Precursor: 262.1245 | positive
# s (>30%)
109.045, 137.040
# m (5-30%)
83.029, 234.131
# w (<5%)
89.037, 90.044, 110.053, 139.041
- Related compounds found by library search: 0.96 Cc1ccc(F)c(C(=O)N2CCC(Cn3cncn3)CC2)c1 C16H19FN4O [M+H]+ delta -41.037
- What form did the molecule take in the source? [M+H-H2O]+
- Monoisotopic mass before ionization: 279.1271
- Suggest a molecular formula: C15H18FNO3
- PRECURSOR_FORMULA: C15H17FNO2+
- Fragment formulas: 234.131 C14H17FNO+; 137.040 C8H6FO+; 109.045 C7H6F+
- Enter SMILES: CC1CCCN(C(=O)c2ccc(F)cc2C)C1C(=O)O
- Instrument: Bruker timsTOF Pro 2
- CE: 20/40/60 eV combined
- CCS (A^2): 154.6
